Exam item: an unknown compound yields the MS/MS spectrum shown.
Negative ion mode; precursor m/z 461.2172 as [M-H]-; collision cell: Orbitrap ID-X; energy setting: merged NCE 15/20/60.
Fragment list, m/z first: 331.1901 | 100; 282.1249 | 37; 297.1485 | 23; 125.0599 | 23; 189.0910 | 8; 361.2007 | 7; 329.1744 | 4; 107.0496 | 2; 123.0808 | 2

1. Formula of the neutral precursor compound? C25H34O8
2. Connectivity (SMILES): CC12CCC(=O)C=C1CCC1C2C(O)CC2(C)C1CCC2(O)C(=O)COC(=O)CCC(=O)O
3. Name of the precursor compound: hydrocortisone hemisuccinate
